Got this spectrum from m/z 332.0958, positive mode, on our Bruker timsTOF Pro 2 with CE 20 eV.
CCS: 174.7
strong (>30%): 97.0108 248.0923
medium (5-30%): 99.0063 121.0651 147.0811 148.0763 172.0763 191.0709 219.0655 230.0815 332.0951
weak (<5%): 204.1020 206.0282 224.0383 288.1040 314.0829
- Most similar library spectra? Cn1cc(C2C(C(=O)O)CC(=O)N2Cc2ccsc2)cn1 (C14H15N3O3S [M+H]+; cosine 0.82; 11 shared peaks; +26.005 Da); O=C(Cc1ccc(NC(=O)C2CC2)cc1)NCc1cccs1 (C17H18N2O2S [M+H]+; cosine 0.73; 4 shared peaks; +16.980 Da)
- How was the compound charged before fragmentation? [M+H]+
- Provide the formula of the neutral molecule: C17H17NO4S
- Key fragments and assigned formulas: 248.0923 C13H14NO4+; 219.0655 C12H11O4+; 172.0763 C11H10NO+; 121.0651 C8H9O+; 97.0108 C5H5S+
- Compute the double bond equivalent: 10
- SMILES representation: C1(=O)CC(C(=O)O)C(c2ccc(OC)cc2)N1Cc1ccsc1
- Molecule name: 2-(4-methoxyphenyl)-5-oxo-1-[(thiophen-3-yl)methyl]pyrrolidine-3-carboxylic acid
